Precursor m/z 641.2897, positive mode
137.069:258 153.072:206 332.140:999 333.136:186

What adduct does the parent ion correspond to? [2M+Na]+. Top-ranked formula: C15H20FN3O3. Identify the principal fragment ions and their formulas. 137.069 C5H10N2NaO+. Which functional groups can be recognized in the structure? amide, methoxy, urea, benzene ring, pyrrolidine, aryl fluoride. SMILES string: N(C(=O)N1CCC(C(N)=O)C1)C(C)c1ccc(OC)c(F)c1. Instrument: Bruker timsTOF Pro 2. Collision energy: 60 eV. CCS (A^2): 227.5.
